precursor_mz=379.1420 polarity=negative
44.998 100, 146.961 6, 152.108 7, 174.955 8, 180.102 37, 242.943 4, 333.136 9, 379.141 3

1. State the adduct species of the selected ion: [M+HCOO]-
2. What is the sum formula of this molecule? C18H23ClN2O2
3. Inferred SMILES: Cc1ccc(N2CC(C(=O)NC3CCCCC3)CC2=O)cc1Cl
4. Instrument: Orbitrap ID-X
5. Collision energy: NCE 15/20/60 merged
